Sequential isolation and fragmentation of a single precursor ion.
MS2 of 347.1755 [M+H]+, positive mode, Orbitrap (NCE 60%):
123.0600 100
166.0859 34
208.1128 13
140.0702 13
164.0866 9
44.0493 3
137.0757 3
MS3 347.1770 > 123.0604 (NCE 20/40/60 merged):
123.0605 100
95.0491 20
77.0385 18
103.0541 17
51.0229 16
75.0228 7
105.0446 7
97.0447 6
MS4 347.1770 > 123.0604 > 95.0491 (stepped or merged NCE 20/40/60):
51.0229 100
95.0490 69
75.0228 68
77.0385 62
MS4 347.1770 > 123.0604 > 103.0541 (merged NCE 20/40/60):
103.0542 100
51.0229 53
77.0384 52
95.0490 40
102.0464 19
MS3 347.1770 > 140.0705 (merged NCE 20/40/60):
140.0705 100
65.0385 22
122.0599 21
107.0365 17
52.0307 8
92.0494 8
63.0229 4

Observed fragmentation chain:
C19H24FN2O3+ -(C11H16N2O3)-> C8H8F+ -(FH)-> C8H7+
C19H24FN2O3+ -(C12H14FNO)-> C7H10NO2+
Question: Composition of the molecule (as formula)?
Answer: C19H23FN2O3
Question: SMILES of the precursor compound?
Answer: COc1cc(C)n(CCNC(=O)CCc2ccc(F)c(C)c2)c(=O)c1
